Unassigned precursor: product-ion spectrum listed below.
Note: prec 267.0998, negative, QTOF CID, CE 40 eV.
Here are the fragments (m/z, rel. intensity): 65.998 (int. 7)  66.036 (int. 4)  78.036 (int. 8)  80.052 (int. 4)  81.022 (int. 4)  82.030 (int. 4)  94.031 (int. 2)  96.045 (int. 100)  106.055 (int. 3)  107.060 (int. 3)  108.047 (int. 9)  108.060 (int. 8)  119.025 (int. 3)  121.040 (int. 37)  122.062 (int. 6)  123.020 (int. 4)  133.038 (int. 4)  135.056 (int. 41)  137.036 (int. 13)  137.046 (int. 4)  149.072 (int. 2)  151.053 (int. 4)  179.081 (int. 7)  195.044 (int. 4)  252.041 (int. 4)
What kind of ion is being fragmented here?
[M-H]-
Neutral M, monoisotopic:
268.1059
List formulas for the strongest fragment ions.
108.047 C6H6NO-, 96.045 C5H6NO-, 78.036 C5H4N-
Deduce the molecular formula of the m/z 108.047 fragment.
C6H6NO-
Give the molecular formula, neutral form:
C12H16N2O5
Double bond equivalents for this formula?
6
Structure, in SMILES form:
Cc1noc(C)c1C(=O)N1CC(C)OC(C(=O)O)C1
